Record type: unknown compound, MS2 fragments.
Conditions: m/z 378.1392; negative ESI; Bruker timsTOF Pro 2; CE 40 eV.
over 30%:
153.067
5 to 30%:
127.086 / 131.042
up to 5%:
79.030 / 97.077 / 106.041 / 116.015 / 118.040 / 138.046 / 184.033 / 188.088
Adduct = [M+HCOO]-
Neutral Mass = 333.1413
Precursor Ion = C14H19F3N5O4-
Fragments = 184.033 C7H4F2N3O-; 153.067 C7H9N2O2-; 131.042 C5H5F2N2-; 127.086 C6H11N2O-; 106.041 C5H4N3-
Formula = C13H18F3N5O2
Rdbe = 6
Groups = lactam, urea, pyrazole, trifluoromethyl
Smiles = Cn1cc(C(NC(=O)NC2CCCCNC2=O)C(F)(F)F)cn1
